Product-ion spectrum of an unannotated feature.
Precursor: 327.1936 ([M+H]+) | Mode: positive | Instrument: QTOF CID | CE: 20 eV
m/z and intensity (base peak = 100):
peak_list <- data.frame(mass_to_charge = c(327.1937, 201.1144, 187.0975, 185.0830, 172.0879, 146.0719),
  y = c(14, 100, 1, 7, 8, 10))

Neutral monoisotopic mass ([M+H]+): 327.1936 - 1.0073 = 326.1863 Da
Entry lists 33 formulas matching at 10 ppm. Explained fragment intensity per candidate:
C14H23FN6O2 -1.0 ppm, 99%
C17H22N6O +2.5 ppm, 100%
C15H27N4O2P -2.6 ppm, 94%
C9H26N8O3S +4.5 ppm, 92%
C18H27FO4 -9.2 ppm, 93%
We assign C17H22N6O, which fits the MS/MS peaks best (+2.5 ppm; RDBE = 10).
My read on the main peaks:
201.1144 C11H13N4+, loss of C6H10N2O
185.0830 C10H9N4+, loss of C7H14N2O
172.0879 C10H10N3+, loss of C7H13N3O
146.0719 C8H8N3+, loss of C9H15N3O
We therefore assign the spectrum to CC(C)(C)c1nc(CN2CCN(c3cc(C#N)ccn3)CC2)no1, a compound of formula C17H22N6O.
